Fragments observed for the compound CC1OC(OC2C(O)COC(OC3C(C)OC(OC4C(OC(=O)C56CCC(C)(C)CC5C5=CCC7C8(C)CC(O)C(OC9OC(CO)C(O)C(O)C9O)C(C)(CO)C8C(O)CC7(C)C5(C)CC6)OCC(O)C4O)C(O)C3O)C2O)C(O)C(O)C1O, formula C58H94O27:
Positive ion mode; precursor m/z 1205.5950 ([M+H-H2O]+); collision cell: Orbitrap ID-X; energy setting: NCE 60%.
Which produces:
> 30 %: 71.0490 [C4H7O+], 83.0489 [C5H7O+], 85.0282 [C4H5O2+], 97.0280 [C5H5O2+], 105.0696, 119.0854.
